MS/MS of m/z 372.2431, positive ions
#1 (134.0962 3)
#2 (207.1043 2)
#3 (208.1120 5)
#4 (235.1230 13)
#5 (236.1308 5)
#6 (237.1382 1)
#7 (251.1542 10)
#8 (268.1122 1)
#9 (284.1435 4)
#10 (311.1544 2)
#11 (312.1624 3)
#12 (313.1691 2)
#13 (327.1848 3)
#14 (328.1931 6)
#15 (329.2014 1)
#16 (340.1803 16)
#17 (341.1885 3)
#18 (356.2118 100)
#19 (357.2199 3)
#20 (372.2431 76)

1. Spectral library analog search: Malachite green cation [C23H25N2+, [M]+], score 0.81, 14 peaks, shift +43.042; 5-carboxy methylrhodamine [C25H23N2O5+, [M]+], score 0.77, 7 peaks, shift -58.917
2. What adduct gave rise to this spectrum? [M]+
3. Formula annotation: C25H30N3+
4. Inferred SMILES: CN(C)c1ccc(C(=C2C=CC(=[N+](C)C)C=C2)c2ccc(N(C)C)cc2)cc1
5. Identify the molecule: Gentian violet cation
6. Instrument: Orbitrap ID-X
7. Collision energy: NCE 20/60/75 merged
